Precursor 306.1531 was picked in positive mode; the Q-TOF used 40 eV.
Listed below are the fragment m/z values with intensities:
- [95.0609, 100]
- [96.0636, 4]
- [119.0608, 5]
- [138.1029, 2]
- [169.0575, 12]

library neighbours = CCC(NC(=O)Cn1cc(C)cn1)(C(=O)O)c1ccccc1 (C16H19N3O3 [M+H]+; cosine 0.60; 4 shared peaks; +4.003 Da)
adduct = [M+H]+
formula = C15H17F2N5
fragments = 169.0575 C8H7F2N2+, 119.0608 C7H7N2+, 95.0609 C5H7N2+
rdbe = 9
smiles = CC(NCc1cnn(C)c1)c1nc2ccccc2n1C(F)F
name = {1-[1-(difluoromethyl)-1H-1,3-benzodiazol-2-yl]ethyl}[(1-methyl-1H-pyrazol-4-yl)methyl]amine
